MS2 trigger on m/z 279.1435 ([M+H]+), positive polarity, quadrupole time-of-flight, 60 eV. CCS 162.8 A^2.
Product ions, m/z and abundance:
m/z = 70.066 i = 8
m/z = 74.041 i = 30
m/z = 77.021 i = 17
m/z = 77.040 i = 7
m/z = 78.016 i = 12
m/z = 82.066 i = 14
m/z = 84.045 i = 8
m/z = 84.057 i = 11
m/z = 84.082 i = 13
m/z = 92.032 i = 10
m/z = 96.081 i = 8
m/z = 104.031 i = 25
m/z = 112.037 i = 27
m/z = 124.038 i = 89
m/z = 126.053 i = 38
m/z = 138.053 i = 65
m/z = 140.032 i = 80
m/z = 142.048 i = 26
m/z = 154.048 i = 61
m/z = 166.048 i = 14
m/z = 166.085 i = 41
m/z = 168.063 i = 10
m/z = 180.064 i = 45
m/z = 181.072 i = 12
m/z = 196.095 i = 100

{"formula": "C11H17F3N4O", "smiles": "Cn1cnnc1CN1CC(C(F)(F)F)OC(C)(C)C1", "name": "2,2-dimethyl-4-[(4-methyl-4H-1,2,4-triazol-3-yl)methyl]-6-(trifluoromethyl)morpholine"}
